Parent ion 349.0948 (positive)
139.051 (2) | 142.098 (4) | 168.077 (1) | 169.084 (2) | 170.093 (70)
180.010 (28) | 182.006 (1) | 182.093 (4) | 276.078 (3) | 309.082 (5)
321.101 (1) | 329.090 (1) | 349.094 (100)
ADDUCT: [M+H]+
NEUTRAL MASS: 348.0868
CANDIDATE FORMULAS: C16H17FN4S2 (-1.0 ppm), C13H15F3N4O2S (+2.1 ppm), C15H21FO4S2 (+2.9 ppm), C9H22FN4O3PS2 (+5.8 ppm), C12H23ClF2N2OS2 (-9.5 ppm); 112 CHNOPSFCl formulas within 10 ppm
FORMULA: C13H15F3N4O2S
PRECURSOR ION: C13H16F3N4O2S+
FRAGMENTS: 309.082 C13H14FN4O2S+, 182.093 C8H12N3O2+, 180.010 C6H5F3NS+, 170.093 C7H12N3O2+, 142.098 C6H12N3O+
SMILES: C1C2CNC(=O)C(=O)N2CCN1Cc1sc(C)nc1C(F)(F)F
INSTRUMENT: Bruker timsTOF Pro 2
COLLISION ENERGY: 20 eV
CCS: 175.5
